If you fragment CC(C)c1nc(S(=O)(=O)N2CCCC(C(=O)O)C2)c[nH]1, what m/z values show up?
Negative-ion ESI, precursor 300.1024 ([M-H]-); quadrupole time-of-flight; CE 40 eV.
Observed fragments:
m/z (Th)	Height	assignment
77.966	0.11	NO2S-
79.957	0.04	O3S-
80.965	0.06
94.054	0.04	C5H6N2-
108.069	0.26	C6H8N2-
109.041	0.03
109.078	1.00	C6H9N2-
110.061	0.43	C6H8NO-
124.064	0.26
172.031	0.12	C6H8N2O2S-
188.049	0.33	C6H10N3O2S-
190.018	0.11	C6H8NO4S-
256.113	0.34	C11H18N3O2S-
CCS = 163.6
